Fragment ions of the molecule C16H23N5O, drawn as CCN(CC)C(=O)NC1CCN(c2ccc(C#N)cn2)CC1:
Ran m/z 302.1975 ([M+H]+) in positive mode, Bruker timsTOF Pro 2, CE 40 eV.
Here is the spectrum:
- s (> 30 %): 186.1031 [C11H12N3+] 158.0720 [C9H8N3+] 132.0559 [C7H6N3+] 100.0762 [C5H10NO+]
- m (5–30 %): 229.1086 [C12H13N4O+] 184.0881 [C11H10N3+] 74.0969 [C4H12N+] 72.0448 [C3H6NO+]
